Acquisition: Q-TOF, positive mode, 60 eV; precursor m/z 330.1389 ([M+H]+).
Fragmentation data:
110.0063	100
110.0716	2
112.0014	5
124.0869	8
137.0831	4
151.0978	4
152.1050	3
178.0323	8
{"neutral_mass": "329.1310", "precursor_ion": "C16H20N5OS+", "fragments": "178.0323 C9H8NOS+; 151.0978 C7H11N4+; 124.0869 C6H10N3+", "formula": "C16H19N5OS", "rdbe": "10", "groups": "tertiary amine, thiophene", "smiles": "CCc1nnc2n1CCN(Cc1nc(-c3ccsc3)oc1C)C2"}
